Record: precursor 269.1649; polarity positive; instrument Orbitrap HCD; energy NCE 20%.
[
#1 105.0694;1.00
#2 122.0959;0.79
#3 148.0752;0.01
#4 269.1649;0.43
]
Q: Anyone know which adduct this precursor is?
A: [M+H]+
Q: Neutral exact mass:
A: 268.1576
Q: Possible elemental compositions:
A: C17H20N2O (+0.2 ppm), C9H22ClFN6 (-0.8 ppm), C14H21FN2O2 (-4.0 ppm); 5 CHNOPSFCl formulas within 5 ppm
Q: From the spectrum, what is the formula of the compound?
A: C17H20N2O
Q: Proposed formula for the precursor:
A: C17H21N2O+
Q: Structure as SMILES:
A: O=C(NCCc1ccccc1)NCCc1ccccc1
Q: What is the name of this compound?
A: 1,3-Diphenethylurea
